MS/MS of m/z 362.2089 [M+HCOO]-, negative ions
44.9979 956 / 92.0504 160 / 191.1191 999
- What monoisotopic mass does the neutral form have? 317.2103
- Which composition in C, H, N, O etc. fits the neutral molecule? C18H27N3O2
- Key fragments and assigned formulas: 191.1191 C11H15N2O-; 92.0504 C6H6N-
- Any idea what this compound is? N-butyl-3-{[(cyclohexylamino)carbonyl]amino}benzamide
- Structural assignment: CCCCNC(=O)c1cccc(NC(=O)NC2CCCCC2)c1
- MS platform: Orbitrap ID-X
- Collision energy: 60% (normalized)
